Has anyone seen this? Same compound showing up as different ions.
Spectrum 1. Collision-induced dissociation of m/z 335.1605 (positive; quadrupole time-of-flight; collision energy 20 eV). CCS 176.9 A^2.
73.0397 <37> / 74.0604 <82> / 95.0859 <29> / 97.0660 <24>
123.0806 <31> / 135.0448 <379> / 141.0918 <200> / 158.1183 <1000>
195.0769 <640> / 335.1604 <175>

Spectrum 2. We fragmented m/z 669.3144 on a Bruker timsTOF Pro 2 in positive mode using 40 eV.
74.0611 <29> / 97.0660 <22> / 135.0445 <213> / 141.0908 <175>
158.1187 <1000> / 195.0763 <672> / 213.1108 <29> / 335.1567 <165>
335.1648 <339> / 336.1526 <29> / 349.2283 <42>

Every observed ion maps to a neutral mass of 334.1532 from 335.1605 as [M+H]+, 334.1536 from 669.3144 as [2M+H]+.
Formula	C17H22N2O5
Fragments	from the [2M+H]+ precursor, 195.0763 C9H11N2O3+, 158.1187 C8H16NO2+, 141.0908 C8H13O2+, 135.0445 C8H7O2+
Name	3-[(1,3-dioxaindan-5-yl)methyl]-1-{2,6-dioxaspiro[4.5]decan-9-yl}urea
Smiles	O=C(NCc1ccc2c(c1)OCO2)NC1CCOC2(CCOC2)C1
